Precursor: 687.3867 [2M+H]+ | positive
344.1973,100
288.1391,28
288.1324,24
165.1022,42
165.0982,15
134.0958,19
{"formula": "C19H25N3O3", "smiles": "Cc1nn(C(C)(C)C)cc1C(=O)N(Cc1ccccc1)C(C)C(=O)O", "instrument": "Bruker timsTOF Pro 2", "collision_energy": "40 eV", "ccs": "259.9"}
